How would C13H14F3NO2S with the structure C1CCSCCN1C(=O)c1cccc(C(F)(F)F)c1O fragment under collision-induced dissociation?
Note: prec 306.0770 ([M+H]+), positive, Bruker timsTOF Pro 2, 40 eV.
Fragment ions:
113.021 3
118.069 11 C5H12NS+
141.017 7
169.010 100
189.016 21
CCS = 161.3
